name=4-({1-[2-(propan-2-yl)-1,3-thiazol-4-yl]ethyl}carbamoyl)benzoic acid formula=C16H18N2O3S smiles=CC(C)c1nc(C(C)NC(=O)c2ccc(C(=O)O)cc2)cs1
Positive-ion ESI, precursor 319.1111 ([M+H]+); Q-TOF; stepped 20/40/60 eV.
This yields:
85.011(6)
112.022(3)
138.038(19)
139.046(28)
140.044(4)
154.069(100)
156.066(5)
319.111(7)
Ion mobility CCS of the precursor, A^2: 178.1
